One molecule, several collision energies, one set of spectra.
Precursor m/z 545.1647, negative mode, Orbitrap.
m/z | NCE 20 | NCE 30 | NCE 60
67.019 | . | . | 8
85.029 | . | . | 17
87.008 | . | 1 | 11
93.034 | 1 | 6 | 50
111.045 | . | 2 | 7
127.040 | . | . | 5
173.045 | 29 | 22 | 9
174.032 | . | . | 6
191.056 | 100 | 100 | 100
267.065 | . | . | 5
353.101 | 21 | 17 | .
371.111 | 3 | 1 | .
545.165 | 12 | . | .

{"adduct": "[M-H]-", "fragments": "353.101 C20H17O6-, 191.056 C7H11O6-, 173.045 C7H9O5-, 93.034 C6H5O-, 87.008 C3H3O3-, 85.029 C4H5O2-", "formula": "C27H30O12", "class": "Phenylpropanoids and polyketides > 2-arylbenzofuran flavonoids", "smiles": "COc1cc(C2Oc3c(OC)cc(C=CC(=O)OC4CC(O)(C(=O)O)CC(O)C4O)cc3C2CO)ccc1O"}
